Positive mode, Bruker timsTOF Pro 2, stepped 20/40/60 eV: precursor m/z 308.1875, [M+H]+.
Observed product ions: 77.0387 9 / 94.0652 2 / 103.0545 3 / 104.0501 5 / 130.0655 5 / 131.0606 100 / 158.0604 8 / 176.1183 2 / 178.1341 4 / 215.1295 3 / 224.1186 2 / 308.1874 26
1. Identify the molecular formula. C18H21N5
2. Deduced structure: c1cncc(CN2CCN(Cc3cccc4cn[nH]c34)CC2)c1
